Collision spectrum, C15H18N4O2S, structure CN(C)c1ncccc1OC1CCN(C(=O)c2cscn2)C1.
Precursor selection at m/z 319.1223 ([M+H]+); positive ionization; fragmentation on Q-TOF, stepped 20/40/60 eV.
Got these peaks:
{"peak_mz": [83.9902, 96.0446, 111.9856, 124.0635, 137.0713, 139.0870, 181.0431, 319.1228],
 "i": [8, 15, 63, 40, 6, 77, 11, 100],
 "annotation": ["C3H2NS+", "C5H6NO+", "C4H2NOS+", "C6H8N2O+", "C7H9N2O+", "C7H11N2O+", "C8H9N2OS+", "C15H19N4O2S+"]}
Collision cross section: 165.9
